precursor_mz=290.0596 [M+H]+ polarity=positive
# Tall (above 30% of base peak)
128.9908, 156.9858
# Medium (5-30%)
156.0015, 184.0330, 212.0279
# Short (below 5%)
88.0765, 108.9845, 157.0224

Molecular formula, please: C12H13ClFNO4. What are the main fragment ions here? 212.0279 C10H8ClFNO+, 184.0330 C9H8ClFN+, 156.9858 C7H3ClFO+, 156.0015 C7H4ClFN+, 128.9908 C6H3ClF+, 108.9845 C6H2Cl+, 88.0765 C4H10NO+. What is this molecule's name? 2-[(4-chloro-3-fluorophenyl)formamido]-3-methoxy-2-methylpropanoic acid. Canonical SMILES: COCC(C)(NC(=O)c1ccc(Cl)c(F)c1)C(=O)O. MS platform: Bruker timsTOF Pro 2. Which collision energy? 40 eV. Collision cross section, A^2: 160.8.
